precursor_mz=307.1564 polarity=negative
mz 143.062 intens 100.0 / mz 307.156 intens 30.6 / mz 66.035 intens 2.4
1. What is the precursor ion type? [M-H]-
2. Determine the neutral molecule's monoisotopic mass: 308.1637
3. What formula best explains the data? C18H20N4O
4. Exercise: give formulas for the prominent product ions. 143.062 C9H7N2-
5. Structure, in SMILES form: CC(C(=O)NCCn1cccc1)n1ccnc1-c1ccccc1
6. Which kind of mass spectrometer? Bruker timsTOF Pro 2
7. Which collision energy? 20/40/60 eV combined
8. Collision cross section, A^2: 179.3
